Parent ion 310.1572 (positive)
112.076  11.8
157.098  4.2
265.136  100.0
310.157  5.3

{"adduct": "[M+H]+", "neutral_mass": "309.1489", "candidate_formulas": "C15H20FN3O3 (+3.4 ppm), C10H20F5N3O2 (+7.6 ppm), C14H28ClNO2S (-9.7 ppm); 30 CHNOPSFCl formulas within 10 ppm", "formula": "C15H20FN3O3", "fragments": "265.136 C14H18FN2O2+, 157.098 C7H13N2O2+, 112.076 C6H10NO+", "rdbe": "7", "groups": "amide, tertiary amine, benzene ring, morpholine, aryl fluoride", "smiles": "C1COC(C)C(C(N)=O)N1CC(=O)NCc1ccc(F)cc1", "instrument": "Bruker timsTOF Pro 2", "collision_energy": "20 eV", "ccs": "174.2"}
